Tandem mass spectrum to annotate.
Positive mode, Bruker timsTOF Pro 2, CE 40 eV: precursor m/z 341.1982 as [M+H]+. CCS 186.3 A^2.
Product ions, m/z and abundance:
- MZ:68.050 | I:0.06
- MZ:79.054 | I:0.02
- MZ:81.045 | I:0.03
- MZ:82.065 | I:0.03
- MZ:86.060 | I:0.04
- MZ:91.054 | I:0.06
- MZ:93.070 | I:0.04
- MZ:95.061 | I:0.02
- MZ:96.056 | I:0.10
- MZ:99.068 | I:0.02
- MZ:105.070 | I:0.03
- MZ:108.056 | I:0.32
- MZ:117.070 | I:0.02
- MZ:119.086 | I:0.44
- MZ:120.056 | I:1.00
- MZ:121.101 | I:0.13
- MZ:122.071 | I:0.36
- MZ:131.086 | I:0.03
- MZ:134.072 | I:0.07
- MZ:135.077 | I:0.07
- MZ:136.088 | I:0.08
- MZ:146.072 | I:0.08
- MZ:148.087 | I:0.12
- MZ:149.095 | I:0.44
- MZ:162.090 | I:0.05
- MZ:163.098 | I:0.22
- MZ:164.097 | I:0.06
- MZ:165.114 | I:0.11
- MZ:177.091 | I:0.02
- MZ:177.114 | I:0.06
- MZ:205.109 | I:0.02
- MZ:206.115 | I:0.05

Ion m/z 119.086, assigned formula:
C9H11+
Mass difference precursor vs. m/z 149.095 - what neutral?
C9H12N4O
Assigned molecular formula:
C19H24N4O2
Functional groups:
amide, benzene ring, piperazine
What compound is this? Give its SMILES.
Cc1cc(C)c(OCC(=O)N2CCN(c3cnccn3)CC2)c(C)c1
